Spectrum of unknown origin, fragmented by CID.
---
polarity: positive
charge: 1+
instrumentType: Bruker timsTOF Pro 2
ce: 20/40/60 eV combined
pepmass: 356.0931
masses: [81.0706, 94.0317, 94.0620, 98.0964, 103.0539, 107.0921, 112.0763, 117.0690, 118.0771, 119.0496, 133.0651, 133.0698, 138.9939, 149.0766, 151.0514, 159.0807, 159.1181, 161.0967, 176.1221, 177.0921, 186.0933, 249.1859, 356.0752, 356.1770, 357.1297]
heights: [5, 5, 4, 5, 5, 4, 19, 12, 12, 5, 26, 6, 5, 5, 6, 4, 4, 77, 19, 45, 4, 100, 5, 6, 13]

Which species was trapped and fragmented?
[M+H]+
Molecule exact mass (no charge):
355.0854
PRECURSOR_FORMULA:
C17H17F3NO2S+
Top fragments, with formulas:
118.0771 C9H10+, 117.0690 C9H9+, 103.0539 C8H7+, 94.0317 C2H8NOS+
Determine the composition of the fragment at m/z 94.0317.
C2H8NOS+
To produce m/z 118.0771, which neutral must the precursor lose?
C8H7F3NO2S
So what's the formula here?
C17H16F3NO2S
Sum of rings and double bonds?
9
Detected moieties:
sulfonamide; benzene ring; trifluoromethyl
Translate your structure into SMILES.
O=S(=O)(NCC1Cc2ccccc21)c1ccc(CC(F)(F)F)cc1
